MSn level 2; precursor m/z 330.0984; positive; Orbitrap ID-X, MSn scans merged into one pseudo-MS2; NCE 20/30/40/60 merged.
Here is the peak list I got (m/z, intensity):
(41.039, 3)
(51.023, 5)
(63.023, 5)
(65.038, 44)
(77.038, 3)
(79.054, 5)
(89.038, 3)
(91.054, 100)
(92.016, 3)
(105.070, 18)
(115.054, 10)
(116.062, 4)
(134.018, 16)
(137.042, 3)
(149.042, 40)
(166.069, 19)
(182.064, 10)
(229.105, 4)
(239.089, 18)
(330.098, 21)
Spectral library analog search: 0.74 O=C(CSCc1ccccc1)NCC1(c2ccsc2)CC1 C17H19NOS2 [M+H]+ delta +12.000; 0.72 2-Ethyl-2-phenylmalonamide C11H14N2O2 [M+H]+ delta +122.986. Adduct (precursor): [M+H-H2O]+. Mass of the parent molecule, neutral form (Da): 347.1014. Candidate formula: C18H21NO2S2. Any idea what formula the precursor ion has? C18H20NOS2+. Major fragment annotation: 182.064 C9H12NOS+; 166.069 C9H12NS+; 149.042 C9H9S+; 134.018 C8H6S+; 91.054 C7H7+; 79.054 C6H7+; 65.038 C5H5+; 51.023 C4H3+. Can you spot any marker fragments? 91.054 = benzyl/tropylium, 77.038 = phenyl. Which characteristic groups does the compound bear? amide; alcohol; thioether; benzene ring; thiophene. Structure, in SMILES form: N(CC1(O)CCCc2sccc21)C(=O)CSCc1ccccc1.
